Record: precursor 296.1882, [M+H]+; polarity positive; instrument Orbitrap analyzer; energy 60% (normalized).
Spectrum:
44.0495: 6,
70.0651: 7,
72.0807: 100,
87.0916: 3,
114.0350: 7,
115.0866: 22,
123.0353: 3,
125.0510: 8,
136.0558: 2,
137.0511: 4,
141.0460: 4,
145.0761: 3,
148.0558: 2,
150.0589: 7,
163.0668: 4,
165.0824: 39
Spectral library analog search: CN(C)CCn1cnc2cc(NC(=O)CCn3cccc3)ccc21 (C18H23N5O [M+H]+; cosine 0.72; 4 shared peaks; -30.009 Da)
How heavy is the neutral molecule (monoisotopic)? 295.1808
Q: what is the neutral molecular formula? C14H22FN5O
Assign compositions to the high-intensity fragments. 165.0824 C9H10FN2+; 115.0866 C5H11N2O+; 72.0807 C4H10N+
Structure, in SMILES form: N(C(=O)NCCN(C)C)C1CCN(c2ncccc2F)C1
